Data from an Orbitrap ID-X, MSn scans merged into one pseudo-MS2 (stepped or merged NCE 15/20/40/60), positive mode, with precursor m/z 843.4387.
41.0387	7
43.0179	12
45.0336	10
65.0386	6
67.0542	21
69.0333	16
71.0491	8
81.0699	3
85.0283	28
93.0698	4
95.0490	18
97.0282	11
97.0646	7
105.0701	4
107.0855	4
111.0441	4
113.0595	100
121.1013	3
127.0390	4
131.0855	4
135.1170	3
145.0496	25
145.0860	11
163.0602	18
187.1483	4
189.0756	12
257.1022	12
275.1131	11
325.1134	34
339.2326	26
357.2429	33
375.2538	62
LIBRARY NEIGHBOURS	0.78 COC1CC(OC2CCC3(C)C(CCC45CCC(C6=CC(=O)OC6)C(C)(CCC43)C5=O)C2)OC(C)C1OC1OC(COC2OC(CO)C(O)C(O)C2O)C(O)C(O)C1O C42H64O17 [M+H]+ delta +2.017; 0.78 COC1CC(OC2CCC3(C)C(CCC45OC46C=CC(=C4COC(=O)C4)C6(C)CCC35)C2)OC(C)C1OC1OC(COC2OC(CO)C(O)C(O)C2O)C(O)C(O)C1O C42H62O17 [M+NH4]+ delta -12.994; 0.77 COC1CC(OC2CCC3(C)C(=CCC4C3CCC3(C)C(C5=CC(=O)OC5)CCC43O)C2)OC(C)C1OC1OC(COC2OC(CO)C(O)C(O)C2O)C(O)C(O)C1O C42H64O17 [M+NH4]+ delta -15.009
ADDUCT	[M+H]+
FORMULA	C42H66O17
CLASS	Lipids and lipid-like molecules > Steroids and steroid derivatives > Steroid lactones
GROUPS	lactone, alcohol, methoxy, glycoside, steroid-type tetracycle
SMILES	COC1CC(OC2CCC3(C)C(CCC4C3CCC3(C)C(C5=CC(=O)OC5)CCC43O)C2)OC(C)C1OC1OC(COC2OC(CO)C(O)C(O)C2O)C(O)C(O)C1O
NAME	Echujin
MAIN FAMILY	Apocynaceae
